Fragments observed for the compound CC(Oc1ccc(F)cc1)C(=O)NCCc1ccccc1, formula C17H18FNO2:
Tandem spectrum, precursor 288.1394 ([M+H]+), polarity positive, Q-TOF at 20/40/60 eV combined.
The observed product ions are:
95.0293	21 (C6H4F+)
103.0545	22 (C8H7+)
104.0623	69 (C8H8+)
105.0700	100 (C8H9+)
122.0967	21 (C8H12N+)
139.0556	60 (C8H8FO+)
148.1124	38 (C10H14N+)
288.1398	19 (C17H19FNO2+)
